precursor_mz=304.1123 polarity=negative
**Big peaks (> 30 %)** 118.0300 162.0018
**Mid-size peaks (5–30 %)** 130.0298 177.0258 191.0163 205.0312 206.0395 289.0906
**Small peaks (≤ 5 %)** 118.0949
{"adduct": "[M-H]-", "candidate_formulas": "C15H19N3O2S (-0.7 ppm), C13H13F2N7 (-1.6 ppm), C13H24NO3PS (-6.1 ppm), C12H21Cl2N5 (+7.1 ppm); 40 CHNOPSFCl formulas within 10 ppm", "formula": "C15H19N3O2S", "groups": "methoxy; thioether; benzene ring", "smiles": "COc1ccc(-c2nc(SCC3CCCCO3)n[nH]2)cc1", "name": "5-(4-methoxyphenyl)-3-{[(oxan-2-yl)methyl]sulfanyl}-1H-1,2,4-triazole", "instrument": "Bruker timsTOF Pro 2", "collision_energy": "40 eV", "ccs": "179.4"}
